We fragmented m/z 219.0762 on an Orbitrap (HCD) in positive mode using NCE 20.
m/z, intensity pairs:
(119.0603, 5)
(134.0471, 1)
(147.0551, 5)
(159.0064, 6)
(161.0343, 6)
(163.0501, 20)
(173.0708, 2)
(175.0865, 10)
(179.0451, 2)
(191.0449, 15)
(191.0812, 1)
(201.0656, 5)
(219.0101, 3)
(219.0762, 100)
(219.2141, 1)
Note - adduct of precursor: [M+H]+. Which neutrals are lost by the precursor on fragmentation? C2H4 (ethylene) to 191.0449, CO2 (carbon dioxide) to 175.0865. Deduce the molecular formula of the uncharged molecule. C11H10N2O3. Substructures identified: carboxylic acid; benzene ring; imidazole. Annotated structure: O=C(O)c1ccc2[nH]c(=O)n(C3CC3)c2c1.
